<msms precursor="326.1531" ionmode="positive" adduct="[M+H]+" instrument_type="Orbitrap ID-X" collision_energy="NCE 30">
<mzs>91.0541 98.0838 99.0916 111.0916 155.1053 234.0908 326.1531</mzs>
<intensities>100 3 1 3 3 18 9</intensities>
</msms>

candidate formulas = C15H23N3O3S (-0.6 ppm), C14H25ClFNO4 (+0.6 ppm), C13H25FNO5P (+1.2 ppm), C10H18F3N7O2 (-4.9 ppm); 18 CHNOPSFCl formulas within 5 ppm
formula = C15H23N3O3S
fragments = 234.0908 C8H16N3O3S+, 98.0838 C5H10N2+, 91.0541 C7H7+
diagnostic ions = 91.0541 = benzyl/tropylium
smiles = CN1CCN(C(=O)CN(Cc2ccccc2)S(C)(=O)=O)CC1
